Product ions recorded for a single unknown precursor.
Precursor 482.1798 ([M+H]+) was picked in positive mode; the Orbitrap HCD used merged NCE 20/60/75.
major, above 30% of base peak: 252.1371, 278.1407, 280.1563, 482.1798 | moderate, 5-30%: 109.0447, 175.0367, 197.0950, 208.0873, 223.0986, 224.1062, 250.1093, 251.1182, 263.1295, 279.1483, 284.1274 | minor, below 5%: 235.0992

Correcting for [M+H]+, the parent compound comes out at 482.1798 - 1.0073 = 481.1725 Da.
Even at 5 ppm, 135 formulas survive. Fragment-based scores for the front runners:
C25H22F3N5O2 -0.1 ppm, 100%
C16H24F4N9O2P -0.3 ppm, 100%
C19H24FN7O7 +0.8 ppm, 100%
Candidates C25H22F3N5O2 and C19H24FN7O7 share identical fragment coverage; final call C25H22F3N5O2 (-0.1 ppm, RDBE 16).
Explaining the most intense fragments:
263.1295 C16H15N4+, loss of C9H8F3NO2
250.1093 C14H12N5+, loss of C11H11F3O2
224.1062 C15H14NO+, loss of C10H9F3N4O
175.0367 C8H6F3O+, loss of C17H17N5O
Suggested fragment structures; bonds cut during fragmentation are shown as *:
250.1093 *N1CCc2cc(-c3cn(*)c4ncnc(N)c34)ccc21
175.0367 *Cc1cccc(OC(F)(F)F)c1
Structure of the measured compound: RIPK1-IN-7, C25H22F3N5O2, CCn1cc(-c2ccc3c(c2)CCN3C(=O)Cc2cccc(OC(F)(F)F)c2)c2c(N)ncnc21.
